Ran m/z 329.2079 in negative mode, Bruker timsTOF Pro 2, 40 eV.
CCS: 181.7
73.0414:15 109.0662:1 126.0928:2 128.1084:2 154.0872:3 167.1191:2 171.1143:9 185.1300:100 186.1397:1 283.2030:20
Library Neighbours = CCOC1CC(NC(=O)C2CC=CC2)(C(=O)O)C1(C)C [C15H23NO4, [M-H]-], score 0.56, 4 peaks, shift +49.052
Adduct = [M+HCOO]-
Neutral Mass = 284.2100
Formula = C15H28N2O3
Precursor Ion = C16H29N2O5-
Rdbe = 3
Smiles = CC(C)(C)CC(=O)NCC(=O)NC1CCCCC1CO
Name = N-({[(1R,2R)-2-(hydroxymethyl)cyclohexyl]carbamoyl}methyl)-3,3-dimethylbutanamide
